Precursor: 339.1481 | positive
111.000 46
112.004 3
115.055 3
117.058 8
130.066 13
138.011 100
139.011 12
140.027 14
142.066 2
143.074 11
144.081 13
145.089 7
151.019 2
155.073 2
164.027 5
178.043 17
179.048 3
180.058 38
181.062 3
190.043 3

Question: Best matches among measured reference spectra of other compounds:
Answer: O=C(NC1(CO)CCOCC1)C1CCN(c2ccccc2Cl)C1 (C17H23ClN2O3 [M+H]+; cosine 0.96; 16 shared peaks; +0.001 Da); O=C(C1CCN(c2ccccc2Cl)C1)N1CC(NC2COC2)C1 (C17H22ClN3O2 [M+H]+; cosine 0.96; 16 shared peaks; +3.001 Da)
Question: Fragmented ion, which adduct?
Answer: [M+H]+
Question: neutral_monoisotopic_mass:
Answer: 338.1397
Question: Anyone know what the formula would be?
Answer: C17H23ClN2O3
Question: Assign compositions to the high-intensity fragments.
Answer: 180.058 C10H11ClN+; 138.011 C7H5ClN+; 111.000 C6H4Cl+
Question: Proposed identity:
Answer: ethyl 3-{[1-(2-chlorophenyl)pyrrolidin-3-yl]formamido}-2-methylpropanoate
Question: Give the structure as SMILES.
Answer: CCOC(=O)C(C)CNC(=O)C1CCN(c2ccccc2Cl)C1
Question: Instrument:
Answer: Bruker timsTOF Pro 2
Question: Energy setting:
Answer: 60 eV
Question: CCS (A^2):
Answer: 182.8
